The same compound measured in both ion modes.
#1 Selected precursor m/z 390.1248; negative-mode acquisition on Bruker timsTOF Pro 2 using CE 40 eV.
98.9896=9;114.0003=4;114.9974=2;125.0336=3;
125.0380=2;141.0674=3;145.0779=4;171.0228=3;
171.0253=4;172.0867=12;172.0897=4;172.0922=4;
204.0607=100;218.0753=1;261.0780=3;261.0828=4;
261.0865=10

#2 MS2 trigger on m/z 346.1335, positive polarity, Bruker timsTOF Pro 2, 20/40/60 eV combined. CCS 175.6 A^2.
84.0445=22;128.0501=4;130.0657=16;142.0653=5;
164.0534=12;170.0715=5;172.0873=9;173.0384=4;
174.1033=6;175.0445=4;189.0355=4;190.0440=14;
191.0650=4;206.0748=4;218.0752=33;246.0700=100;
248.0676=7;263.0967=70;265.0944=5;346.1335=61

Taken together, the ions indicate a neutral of 345.1266 from 390.1248 as [M+HCOO]-, 345.1262 from 346.1335 as [M+H]+.
1. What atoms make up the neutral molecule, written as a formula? C16H19N5O2S
2. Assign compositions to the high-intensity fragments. from the [M+H]+ precursor, 263.0967 C12H15N4OS+; 246.0700 C12H12N3OS+; 218.0752 C11H12N3S+; 190.0440 C9H8N3S+; 84.0445 C4H6NO+
3. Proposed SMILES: CCc1ccccc1-n1cnnc1SCC(=O)NC1CNC(=O)C1
4. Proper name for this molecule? 2-{[4-(2-ethylphenyl)-4H-1,2,4-triazol-3-yl]sulfanyl}-N-(5-oxopyrrolidin-3-yl)acetamide
